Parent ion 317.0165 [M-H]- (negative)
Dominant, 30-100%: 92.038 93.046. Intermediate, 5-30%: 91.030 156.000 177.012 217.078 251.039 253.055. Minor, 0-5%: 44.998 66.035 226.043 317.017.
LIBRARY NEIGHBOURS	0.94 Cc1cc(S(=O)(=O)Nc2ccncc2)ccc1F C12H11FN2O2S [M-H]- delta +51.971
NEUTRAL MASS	318.0230
CANDIDATE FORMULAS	C12H12ClFN2O3S (-1.1 ppm), C13H10N4O2S2 (-2.3 ppm), C7H9F3N4O5S (-2.5 ppm), C15H11ClN2O2S (+2.5 ppm), C7H15ClN4O4S2 (+4.6 ppm); 48 CHNOPSFCl formulas within 5 ppm
FORMULA	C15H11ClN2O2S
PRECURSOR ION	C15H10ClN2O2S-
RDBE	11
SMILES	O=S(=O)(Nc1cccnc1)c1ccc(Cl)c2ccccc12
NAME	4-chloro-N-pyridin-3-ylnaphthalene-1-sulfonamide
INSTRUMENT	Orbitrap ID-X
COLLISION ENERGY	60% (normalized)
